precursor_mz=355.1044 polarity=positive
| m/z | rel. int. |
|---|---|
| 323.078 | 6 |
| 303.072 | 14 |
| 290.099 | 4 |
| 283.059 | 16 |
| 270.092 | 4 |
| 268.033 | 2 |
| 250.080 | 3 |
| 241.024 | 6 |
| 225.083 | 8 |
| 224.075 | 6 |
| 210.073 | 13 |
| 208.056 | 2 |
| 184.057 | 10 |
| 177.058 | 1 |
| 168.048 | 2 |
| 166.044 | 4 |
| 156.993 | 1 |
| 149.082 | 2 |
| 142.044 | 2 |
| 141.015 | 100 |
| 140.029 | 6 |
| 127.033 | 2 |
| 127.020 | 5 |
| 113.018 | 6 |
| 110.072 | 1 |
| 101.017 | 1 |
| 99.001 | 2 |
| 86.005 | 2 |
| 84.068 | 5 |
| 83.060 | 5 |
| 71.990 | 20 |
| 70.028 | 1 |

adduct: [M+H]+
formula: C15H16F2N4O2S
fragments: 323.078 C14H13F2N4OS+; 225.083 C11H11F2N2O+; 210.073 C11H10F2NO+; 184.057 C9H8F2NO+; 141.015 C7H3F2O+
smiles: s1nc(COC)nc1N1CCN(C(=O)c2c(F)cccc2F)CC1
name: 1-(2,6-difluorobenzoyl)-4-[3-(methoxymethyl)-1,2,4-thiadiazol-5-yl]piperazine
instrument: Bruker timsTOF Pro 2
collision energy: 40 eV
ccs: 180.4
